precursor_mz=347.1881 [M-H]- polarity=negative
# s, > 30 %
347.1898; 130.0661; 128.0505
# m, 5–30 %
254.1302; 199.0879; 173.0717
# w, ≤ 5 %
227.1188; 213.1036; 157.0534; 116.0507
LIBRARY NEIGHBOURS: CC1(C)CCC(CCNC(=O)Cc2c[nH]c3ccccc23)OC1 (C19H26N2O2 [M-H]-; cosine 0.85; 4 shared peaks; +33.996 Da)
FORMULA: C21H24N4O
PRECURSOR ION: C21H23N4O-
NAME: 2-(1H-indol-3-yl)-N-{1-[(pyridin-2-yl)methyl]piperidin-4-yl}acetamide
SMILES: n1ccccc1CN1CCC(NC(=O)Cc2c[nH]c3ccccc23)CC1
INSTRUMENT: Bruker timsTOF Pro 2
COLLISION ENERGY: 40 eV
CCS: 182.6
